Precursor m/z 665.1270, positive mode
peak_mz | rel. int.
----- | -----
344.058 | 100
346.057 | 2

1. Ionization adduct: [2M+Na]+
2. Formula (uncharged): C16H11N5OS
3. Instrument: Bruker timsTOF Pro 2
4. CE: 20 eV
5. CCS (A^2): 241.6
